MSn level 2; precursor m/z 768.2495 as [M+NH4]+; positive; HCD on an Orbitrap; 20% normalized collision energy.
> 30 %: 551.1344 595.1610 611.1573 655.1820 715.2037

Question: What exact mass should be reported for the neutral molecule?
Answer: 750.2160
Question: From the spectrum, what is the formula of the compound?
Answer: C38H38O16
Question: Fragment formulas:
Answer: 715.2037 C38H35O14+; 655.1820 C36H31O12+; 611.1573 C34H27O11+; 595.1610 C34H27O10+
Question: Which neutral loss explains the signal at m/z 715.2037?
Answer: H7NO2
Question: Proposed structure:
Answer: C(C)(=O)OC(C)C1C(C)(O)CC(=O)C23OC12C(=O)c1ccc(-c2ccc4c(c2O)C(O)C25OC2(C4=O)C(C(C)OC(C)=O)C(C)(O)CC5=O)c(O)c1C3O
Question: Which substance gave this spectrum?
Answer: Julichrome Q3-3
Question: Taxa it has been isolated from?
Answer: Streptomyces afghaniensis
